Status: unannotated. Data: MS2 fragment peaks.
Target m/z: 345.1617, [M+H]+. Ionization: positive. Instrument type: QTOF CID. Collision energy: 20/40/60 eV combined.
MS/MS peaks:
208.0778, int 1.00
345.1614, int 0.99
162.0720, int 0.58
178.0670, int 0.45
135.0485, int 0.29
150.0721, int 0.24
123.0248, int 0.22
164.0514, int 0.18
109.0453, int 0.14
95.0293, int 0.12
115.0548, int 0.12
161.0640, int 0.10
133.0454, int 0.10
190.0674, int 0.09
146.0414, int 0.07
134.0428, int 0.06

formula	C19H21FN2O3
smiles	O=C(NCCOc1ccccc1)c1cc(F)ccc1N1CCOCC1
name	5-fluoro-2-(morpholin-4-yl)-N-(2-phenoxyethyl)benzamide
